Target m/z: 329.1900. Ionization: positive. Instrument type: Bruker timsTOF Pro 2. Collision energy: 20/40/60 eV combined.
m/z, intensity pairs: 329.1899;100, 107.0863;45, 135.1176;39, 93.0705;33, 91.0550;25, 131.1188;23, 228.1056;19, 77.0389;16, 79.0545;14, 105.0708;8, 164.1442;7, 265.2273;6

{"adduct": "[M+H]+", "neutral_mass": "328.1821", "candidate_formulas": "C9H28N8OS2 (-0.1 ppm), C16H26ClFN4 (-0.9 ppm), C16H28N2O3S (+2.0 ppm), C11H23F3N6O2 (-2.2 ppm), C9H25FN8O2S (+6.7 ppm); 34 CHNOPSFCl formulas within 10 ppm", "formula": "C16H28N2O3S", "smiles": "CC(C)CNC(=O)CN1C2CC3CCC2(CS1(=O)=O)C3(C)C"}
